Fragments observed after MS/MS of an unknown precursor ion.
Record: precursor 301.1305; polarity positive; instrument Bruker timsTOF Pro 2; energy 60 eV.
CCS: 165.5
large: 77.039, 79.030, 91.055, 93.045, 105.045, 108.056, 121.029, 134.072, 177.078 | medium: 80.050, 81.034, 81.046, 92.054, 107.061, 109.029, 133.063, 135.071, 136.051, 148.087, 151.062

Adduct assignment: [M+H]+. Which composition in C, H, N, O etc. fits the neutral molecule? C15H16N4O3. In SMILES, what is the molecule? CN(CC1COc2ccccc2O1)c1ccc(C(N)=O)nn1.
